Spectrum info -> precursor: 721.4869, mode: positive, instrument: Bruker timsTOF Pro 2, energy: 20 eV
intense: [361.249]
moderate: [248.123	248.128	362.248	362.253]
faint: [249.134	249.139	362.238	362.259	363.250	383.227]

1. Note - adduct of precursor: [2M+H]+
2. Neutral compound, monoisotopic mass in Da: 360.2413
3. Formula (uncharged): C21H32N2O3
4. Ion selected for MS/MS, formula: C42H65N4O6+
5. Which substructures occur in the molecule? amide; benzene ring
6. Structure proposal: CCOc1ccccc1C(=O)NC(C(=O)NC1CCCCCC1)C(C)C
